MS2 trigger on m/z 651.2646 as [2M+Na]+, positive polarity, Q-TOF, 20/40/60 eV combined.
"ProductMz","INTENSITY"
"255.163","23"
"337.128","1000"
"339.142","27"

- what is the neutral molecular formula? C16H18N4O3
